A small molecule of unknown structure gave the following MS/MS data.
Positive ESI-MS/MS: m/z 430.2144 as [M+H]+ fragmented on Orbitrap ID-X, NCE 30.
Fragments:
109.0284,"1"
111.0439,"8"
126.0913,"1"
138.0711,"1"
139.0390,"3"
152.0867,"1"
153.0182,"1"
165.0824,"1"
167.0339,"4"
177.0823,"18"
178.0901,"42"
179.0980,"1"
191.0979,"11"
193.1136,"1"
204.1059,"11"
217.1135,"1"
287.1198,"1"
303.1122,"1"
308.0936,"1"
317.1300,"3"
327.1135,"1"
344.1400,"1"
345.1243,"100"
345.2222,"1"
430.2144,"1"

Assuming [M+H]+, what neutral mass results? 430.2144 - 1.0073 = 429.2071 Da.
Got 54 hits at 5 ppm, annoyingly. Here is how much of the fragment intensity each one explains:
C14H30F2N7O4P +1.5 ppm, 80%
C23H28FN3O4 +1.7 ppm, 98%
C21H30F3N3OS +2.2 ppm, 94%
C13H26F3N9O4 +2.7 ppm, 81%
Anyone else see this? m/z 111.0439 fits C6H7O2+ from C23H28FN3O4 but nothing from C21H30F3N3OS.
C23H28FN3O4 accounts for the largest share of fragment intensity and is selected (+1.7 ppm, RDBE 11).
Main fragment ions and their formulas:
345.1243 C18H18FN2O4+, loss of C5H11N
317.1300 C17H18FN2O3+, loss of C6H11NO
191.0979 C11H12FN2+, loss of C12H17NO4
178.0901 C10H11FN2+, loss of C13H18NO4
177.0823 C10H10FN2+, loss of C13H19NO4
167.0339 C8H7O4+, loss of C15H22FN3
111.0439 C6H7O2+, loss of C17H22FN3O2
What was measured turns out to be O=C(COc1coc(CN2CCN(c3ccccc3F)CC2)cc1=O)NC1CCCC1, i.e. C23H28FN3O4.
